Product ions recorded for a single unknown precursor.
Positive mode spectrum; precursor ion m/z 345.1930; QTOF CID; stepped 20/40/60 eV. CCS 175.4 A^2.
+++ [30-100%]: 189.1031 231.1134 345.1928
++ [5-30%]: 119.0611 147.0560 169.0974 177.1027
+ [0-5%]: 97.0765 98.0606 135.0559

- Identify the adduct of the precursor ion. [M+H]+
- What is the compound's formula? C18H24N4O3
- Propose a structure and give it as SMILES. C(C)Cn1c(=O)n(CCC(=O)N2CCNC(=O)CC2)c2ccccc21
